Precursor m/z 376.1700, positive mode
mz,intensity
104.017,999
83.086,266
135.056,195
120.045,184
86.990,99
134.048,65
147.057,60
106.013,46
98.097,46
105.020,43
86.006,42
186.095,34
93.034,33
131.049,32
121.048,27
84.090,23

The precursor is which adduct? [M+H]+. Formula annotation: C19H25N3O3S. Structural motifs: amide, thioether, benzene ring. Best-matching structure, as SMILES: CCOc1ccccc1-c1noc(CSCC(=O)NC2CCCCC2)n1. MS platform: Bruker timsTOF Pro 2. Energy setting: 60 eV. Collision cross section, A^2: 189.0.
